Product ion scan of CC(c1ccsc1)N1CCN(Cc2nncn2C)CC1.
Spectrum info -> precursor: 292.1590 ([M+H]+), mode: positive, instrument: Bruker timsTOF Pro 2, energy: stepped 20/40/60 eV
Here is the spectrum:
big peaks [> 30 %] at m/z 209.1112; 182.1407; 111.0265; 99.0918.
mid-size peaks [5–30 %] at m/z 292.1588; 77.0386; 70.0652.
small peaks [≤ 5 %] at m/z 211.1064; 84.0679; 67.0542.
Collision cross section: 163.2
